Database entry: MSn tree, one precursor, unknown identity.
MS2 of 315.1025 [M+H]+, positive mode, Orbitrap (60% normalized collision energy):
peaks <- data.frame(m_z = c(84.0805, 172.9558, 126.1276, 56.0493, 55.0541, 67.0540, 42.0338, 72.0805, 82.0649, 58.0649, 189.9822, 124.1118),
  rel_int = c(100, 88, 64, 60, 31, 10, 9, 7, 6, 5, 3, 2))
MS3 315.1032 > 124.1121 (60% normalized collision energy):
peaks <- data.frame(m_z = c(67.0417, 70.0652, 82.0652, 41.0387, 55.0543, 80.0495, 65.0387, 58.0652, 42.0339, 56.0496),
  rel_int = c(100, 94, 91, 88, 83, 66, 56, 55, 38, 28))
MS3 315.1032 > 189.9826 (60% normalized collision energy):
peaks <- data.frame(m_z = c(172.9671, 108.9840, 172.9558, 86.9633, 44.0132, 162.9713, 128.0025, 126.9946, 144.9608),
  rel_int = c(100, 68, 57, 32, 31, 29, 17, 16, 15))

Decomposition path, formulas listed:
C15H21Cl2N2O+ -(C7H7Cl2NO)-> C8H14N+
C15H21Cl2N2O+ -(C8H15N)-> C7H6Cl2NO+
{"formula": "C15H20Cl2N2O", "smiles": "CC(C)N1CCC(NC(=O)c2c(Cl)cccc2Cl)CC1"}
